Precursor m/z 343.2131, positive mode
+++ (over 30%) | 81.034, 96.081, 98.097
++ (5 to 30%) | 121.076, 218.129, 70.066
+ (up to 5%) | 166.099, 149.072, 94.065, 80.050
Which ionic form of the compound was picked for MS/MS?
[M+H]+
Which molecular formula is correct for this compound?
C19H26N4O2
Major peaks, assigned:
98.097 C6H12N+; 96.081 C6H10N+; 81.034 C5H5O+
Proposed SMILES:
CN1CCC(N(Cc2ccco2)C(=O)c2cc(N(C)C)ccn2)CC1
Assigned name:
4-(dimethylamino)-N-[(furan-2-yl)methyl]-N-(1-methylpiperidin-4-yl)pyridine-2-carboxamide
Instrument:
Bruker timsTOF Pro 2
CE:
40 eV
Collision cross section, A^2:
184.4
